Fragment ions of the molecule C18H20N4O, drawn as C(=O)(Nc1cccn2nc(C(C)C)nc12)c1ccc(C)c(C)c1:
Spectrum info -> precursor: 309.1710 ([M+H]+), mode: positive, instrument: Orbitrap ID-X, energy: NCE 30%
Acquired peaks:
133.0643:50 200.1179:14 291.1605:100 309.1714:22
